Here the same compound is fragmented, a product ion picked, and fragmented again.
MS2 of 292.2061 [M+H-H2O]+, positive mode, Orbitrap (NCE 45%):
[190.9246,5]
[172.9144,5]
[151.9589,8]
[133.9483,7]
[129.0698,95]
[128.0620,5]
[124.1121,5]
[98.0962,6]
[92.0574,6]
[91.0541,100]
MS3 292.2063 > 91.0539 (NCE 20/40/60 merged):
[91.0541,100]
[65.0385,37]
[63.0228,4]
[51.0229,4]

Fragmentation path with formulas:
C21H26N+ -(C14H19N)-> C7H7+
From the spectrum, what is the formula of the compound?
C21H27NO
Proposed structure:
OC(CCCN1CCCCC1)(c1ccccc1)c1ccccc1
Which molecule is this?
Diphenidol
